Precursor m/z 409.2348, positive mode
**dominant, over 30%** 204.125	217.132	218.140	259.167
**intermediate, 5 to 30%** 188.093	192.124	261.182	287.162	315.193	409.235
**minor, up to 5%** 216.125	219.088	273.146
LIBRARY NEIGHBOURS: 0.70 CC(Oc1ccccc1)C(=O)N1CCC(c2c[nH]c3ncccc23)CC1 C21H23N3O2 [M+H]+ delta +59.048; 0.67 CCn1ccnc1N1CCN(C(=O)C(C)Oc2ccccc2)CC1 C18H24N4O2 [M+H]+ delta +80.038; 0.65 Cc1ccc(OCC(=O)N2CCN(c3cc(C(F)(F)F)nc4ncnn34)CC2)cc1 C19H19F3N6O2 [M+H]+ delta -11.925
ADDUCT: [M+H]+
NEUTRAL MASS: 408.2274
CANDIDATE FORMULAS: C14H30ClFN10O (-0.3 ppm), C22H28N6O2 (+0.4 ppm), C11H31ClF2N10O2 (-3.1 ppm), C19H34F2N2O3S (+4.2 ppm); 36 CHNOPSFCl formulas within 5 ppm
FORMULA: C22H28N6O2
PRECURSOR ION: C22H29N6O2+
NAME: 1-(4-{3-METHYL-5-PROPYL-[1,2,4]TRIAZOLO[4,3-A]PYRIMIDIN-7-YL}PIPERAZIN-1-YL)-2-PHENOXYPROPAN-1-ONE
SMILES: CCCc1cc(N2CCN(C(=O)C(C)Oc3ccccc3)CC2)nc2nnc(C)n12
INSTRUMENT: Orbitrap ID-X
COLLISION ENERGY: 45% (normalized)
